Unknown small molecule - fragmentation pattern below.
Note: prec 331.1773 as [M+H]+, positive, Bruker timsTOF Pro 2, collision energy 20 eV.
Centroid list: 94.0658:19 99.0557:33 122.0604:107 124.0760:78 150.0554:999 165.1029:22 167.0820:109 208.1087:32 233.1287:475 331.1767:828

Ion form [M+H]+; neutral M computed as 331.1773 - 1.0073 = 330.1700.
39 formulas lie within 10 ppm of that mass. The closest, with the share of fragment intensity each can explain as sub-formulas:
C10H22N10OS +0.4 ppm, 100%
C17H22N4O3 +2.5 ppm, 100%
C12H23ClN8O +5.1 ppm, 100%
C11H23N8O2P +5.6 ppm, 100%
Tied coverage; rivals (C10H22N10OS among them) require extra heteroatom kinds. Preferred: C17H22N4O3, +2.5 ppm, RDBE 9.
Taking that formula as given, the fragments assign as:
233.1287 C13H17N2O2+, loss of C4H6N2O
167.0820 C8H11N2O2+, loss of C9H12N2O
150.0554 C8H8NO2+, loss of C9H15N3O
124.0760 C7H10NO+, loss of C10H13N3O2
122.0604 C7H8NO+, loss of C10H15N3O2
Fragment-to-structure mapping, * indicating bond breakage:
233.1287 *C1CCCC1NC(=O)c1oc(C2CC2)nc1C
167.0820 *NC(=O)c1oc(C2CC2)nc1C
150.0554 *C(=O)c1oc(C2CC2)nc1C
124.0760 *c1oc(C2CC2)nc1C
With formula C17H22N4O3, the structure that explains the spectrum is Cc1nc(C2CC2)oc1C(=O)NC1CCCC1Oc1cnn(C)c1.
